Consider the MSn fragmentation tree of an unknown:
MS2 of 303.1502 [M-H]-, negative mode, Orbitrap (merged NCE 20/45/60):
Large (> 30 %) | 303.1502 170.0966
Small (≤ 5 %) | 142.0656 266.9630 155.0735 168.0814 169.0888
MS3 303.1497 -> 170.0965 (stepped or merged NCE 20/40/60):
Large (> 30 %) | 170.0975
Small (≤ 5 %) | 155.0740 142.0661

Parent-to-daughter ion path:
C20H19N2O- -(C8H7NO)-> C12H12N-
formula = C20H20N2O
smiles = Cc1[nH]c2ccccc2c1C1CCC(=O)N1Cc1ccccc1
name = 1-benzyl-5-(2-methyl-1H-indol-3-yl)-2-pyrrolidinone
